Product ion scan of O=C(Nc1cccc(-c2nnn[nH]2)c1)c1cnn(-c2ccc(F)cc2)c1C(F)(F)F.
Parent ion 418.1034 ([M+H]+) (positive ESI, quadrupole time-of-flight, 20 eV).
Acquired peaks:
{"peaks": [[370.0916,100],[350.0860,31],[390.0979,29],[375.0867,27],[418.1053,20,"C18H12F4N7O+"],[257.0336,18,"C11H5F4N2O+"],[330.0793,9],[398.0987,4,"C18H11F3N7O+"]]}
Collision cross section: 202.2
